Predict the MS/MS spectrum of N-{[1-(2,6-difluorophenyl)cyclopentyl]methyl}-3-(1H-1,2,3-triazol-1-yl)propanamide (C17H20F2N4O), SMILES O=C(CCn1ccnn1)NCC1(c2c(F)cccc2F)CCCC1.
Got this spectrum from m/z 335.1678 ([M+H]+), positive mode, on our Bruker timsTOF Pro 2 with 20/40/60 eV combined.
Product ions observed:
> 30 %:
127.036 [C7H5F2+], 266.137 [C15H18F2NO+], 335.169 [C17H21F2N4O+]
5–30 %:
72.046 [C3H6NO+], 153.052 [C9H7F2+]
≤ 5 %:
133.046, 141.052 [C8H7F2+], 195.099 [C12H13F2+]
Ion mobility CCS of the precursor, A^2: 177.4
